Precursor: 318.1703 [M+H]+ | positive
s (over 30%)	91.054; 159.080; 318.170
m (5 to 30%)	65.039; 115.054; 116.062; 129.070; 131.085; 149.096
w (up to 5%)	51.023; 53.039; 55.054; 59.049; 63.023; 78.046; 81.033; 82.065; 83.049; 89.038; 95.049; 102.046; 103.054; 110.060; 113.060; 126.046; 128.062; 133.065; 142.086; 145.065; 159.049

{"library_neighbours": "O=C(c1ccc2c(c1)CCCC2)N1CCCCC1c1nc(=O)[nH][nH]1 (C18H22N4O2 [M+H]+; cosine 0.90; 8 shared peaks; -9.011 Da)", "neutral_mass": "317.1627", "formula": "C18H23NO4", "fragments": "159.080 C11H11O+, 116.062 C9H8+, 115.054 C9H7+, 91.054 C7H7+, 65.039 C5H5+", "smiles": "COCC1(C(=O)O)CCN(C(=O)c2ccc3c(c2)CCCC3)C1", "instrument": "Orbitrap ID-X, MSn scans merged into one pseudo-MS2", "collision_energy": "merged NCE 15/20/30/40/60"}
